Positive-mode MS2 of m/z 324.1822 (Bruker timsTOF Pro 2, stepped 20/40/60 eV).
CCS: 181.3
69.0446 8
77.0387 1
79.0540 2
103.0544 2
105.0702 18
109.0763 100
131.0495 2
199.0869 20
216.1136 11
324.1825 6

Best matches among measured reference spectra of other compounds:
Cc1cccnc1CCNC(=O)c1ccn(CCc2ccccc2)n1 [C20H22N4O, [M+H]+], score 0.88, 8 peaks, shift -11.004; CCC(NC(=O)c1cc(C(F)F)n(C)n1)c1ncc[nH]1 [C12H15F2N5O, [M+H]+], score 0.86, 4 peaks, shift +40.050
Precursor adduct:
[M+H]+
Which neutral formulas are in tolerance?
C18H21N5O (+1.0 ppm), C14H26FNO6 (+1.6 ppm), C13H27FN3O3P (-7.7 ppm), C11H26N5O4P (+8.3 ppm), C15H31ClNO2P (-9.8 ppm); 23 CHNOPSFCl formulas within 10 ppm
Write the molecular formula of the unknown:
C18H21N5O
Note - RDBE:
11
SMILES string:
n1c(C(=O)NC(C)(C)c2ncc[nH]2)ccn1CCc1ccccc1
